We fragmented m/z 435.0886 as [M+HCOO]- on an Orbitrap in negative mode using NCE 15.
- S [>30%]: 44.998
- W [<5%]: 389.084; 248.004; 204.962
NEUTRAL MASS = 390.0913
CANDIDATE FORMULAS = C23H15FO5 (+0.1 ppm), C17H21Cl2FN2O3 (-2.4 ppm), C14H21ClF2O8 (+2.8 ppm), C14H14F4N6OS (+4.6 ppm); 89 CHNOPSFCl formulas within 5 ppm
FORMULA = C17H21Cl2FN2O3
NEUTRAL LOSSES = CH2O2 (formic acid from the adduct) to 389.084
SMILES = O=C(NC1CCC(O)CC1)N1CCOC(c2cc(F)c(Cl)cc2Cl)C1
